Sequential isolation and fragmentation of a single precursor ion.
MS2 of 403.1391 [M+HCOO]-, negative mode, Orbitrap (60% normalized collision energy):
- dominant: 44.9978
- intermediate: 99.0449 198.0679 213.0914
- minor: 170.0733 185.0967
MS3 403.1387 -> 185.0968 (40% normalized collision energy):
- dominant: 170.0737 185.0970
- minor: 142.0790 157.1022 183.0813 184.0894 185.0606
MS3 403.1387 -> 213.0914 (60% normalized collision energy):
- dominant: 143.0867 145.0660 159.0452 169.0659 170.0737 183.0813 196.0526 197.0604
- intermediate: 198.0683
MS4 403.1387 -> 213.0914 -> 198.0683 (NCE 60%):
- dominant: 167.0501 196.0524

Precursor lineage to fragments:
C21H23O8- -(C8H10O7)-> C13H13O-
C21H23O8- -(C7H10O6)-> C14H13O2- -(CH3)-> C13H10O2-
{"formula": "C20H22O6", "np_class": "Terpenoids / Sesquiterpenoids / Guaiane sesquiterpenoids", "name": "Deoxypumilin", "smiles": "C=C1C(=O)OC2C3C(C)=CC(=O)C3=C(C)C(OC(=O)C(C)=CC)C(O)C12"}
